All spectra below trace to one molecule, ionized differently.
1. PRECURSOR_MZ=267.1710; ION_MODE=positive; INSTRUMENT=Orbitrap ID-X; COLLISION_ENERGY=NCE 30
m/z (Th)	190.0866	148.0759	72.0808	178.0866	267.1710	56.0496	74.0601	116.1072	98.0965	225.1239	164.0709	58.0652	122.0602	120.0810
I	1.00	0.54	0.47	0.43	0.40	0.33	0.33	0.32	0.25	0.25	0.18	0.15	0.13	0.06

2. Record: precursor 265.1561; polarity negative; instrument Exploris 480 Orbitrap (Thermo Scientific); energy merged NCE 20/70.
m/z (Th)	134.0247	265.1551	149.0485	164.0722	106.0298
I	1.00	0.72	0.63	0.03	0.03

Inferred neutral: 266.1637 from 267.1710 as [M+H]+, 266.1634 from 265.1561 as [M-H]-
1. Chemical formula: C14H22N2O3
2. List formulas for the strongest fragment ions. from the [M-H]- precursor, 164.0722 C9H10NO2-; 149.0485 C8H7NO2-; 134.0247 C7H4NO2-
3. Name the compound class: Benzenoids > Benzene and substituted derivatives > Anilides
4. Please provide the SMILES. CC(=O)Nc1ccc(OCC(O)CNC(C)C)cc1
5. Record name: practolol
